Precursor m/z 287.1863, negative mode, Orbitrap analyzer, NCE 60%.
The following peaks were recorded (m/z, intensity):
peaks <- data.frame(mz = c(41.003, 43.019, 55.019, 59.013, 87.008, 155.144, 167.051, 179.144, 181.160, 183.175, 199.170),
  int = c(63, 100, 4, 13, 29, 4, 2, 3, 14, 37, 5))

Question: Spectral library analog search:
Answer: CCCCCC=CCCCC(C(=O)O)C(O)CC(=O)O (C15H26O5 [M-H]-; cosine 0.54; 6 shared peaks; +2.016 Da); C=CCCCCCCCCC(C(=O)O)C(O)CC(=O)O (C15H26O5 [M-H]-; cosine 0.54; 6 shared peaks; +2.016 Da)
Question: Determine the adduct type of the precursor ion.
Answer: [M-H]-
Question: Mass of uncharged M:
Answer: 288.1937
Question: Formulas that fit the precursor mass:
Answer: C15H28O5 (-0.3 ppm), C11H24F4N4 (-0.5 ppm), C16H32S2 (-3.4 ppm), C16H29FOS (+4.4 ppm); 6 CHNOPSFCl formulas within 5 ppm
Question: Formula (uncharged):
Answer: C15H28O5
Question: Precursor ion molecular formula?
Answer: C15H27O5-
Question: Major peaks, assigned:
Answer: 183.175 C12H23O-, 181.160 C12H21O-, 87.008 C3H3O3-, 43.019 C2H3O-, 41.003 C2HO-
Question: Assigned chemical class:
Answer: Fatty Acyls / Fatty acids and conjugates
Question: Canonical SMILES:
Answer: CCCCCCCCCCC(C(=O)O)C(O)CC(=O)O
